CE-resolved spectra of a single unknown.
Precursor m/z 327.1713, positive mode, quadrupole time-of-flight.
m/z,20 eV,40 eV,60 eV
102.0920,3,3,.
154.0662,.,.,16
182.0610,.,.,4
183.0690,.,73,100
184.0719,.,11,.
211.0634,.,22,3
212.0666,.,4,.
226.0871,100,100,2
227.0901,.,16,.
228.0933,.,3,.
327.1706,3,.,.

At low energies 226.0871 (C14H12NO2+) dominates the spectrum; 183.0690 (C12H9NO+) does so at high energies.
Which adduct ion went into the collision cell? [M+H]+. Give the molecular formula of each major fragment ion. 226.0871 C14H12NO2+, 211.0634 C13H9NO2+, 183.0690 C12H9NO+, 154.0662 C11H8N+. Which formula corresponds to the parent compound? C19H22N2O3. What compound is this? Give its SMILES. COc1cccc(Nc2ccccc2C(=O)N2CCC(O)CC2)c1. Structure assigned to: 1-{2-[(3-methoxyphenyl)amino]benzoyl}piperidin-4-ol.
